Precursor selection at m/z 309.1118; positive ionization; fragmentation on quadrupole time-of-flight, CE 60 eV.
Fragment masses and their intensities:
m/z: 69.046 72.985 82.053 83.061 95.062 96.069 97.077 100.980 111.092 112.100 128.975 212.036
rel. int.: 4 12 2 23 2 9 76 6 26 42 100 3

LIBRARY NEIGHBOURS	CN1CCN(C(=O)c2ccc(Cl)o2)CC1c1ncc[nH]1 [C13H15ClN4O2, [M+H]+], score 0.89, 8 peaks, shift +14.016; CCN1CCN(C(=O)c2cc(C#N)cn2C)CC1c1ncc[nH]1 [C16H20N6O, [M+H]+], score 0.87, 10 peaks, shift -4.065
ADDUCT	[M+H]+
NEUTRAL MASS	308.1040
CANDIDATE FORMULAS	C14H17ClN4O2 (+1.7 ppm), C10H15F3N6S (+4.6 ppm), C7H13F5N6O2 (+8.1 ppm); 53 CHNOPSFCl formulas within 10 ppm
FORMULA	C14H17ClN4O2
PRECURSOR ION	C14H18ClN4O2+
FRAGMENTS	128.975 C5H2ClO2+; 112.100 C6H12N2+; 111.092 C6H11N2+; 97.077 C5H9N2+; 83.061 C4H7N2+
GROUPS	amide; tertiary amine; piperazine; furan; imidazole; aryl chloride
SMILES	c1cnc(C2CN(C(=O)c3ccc(Cl)o3)CCN2CC)[nH]1
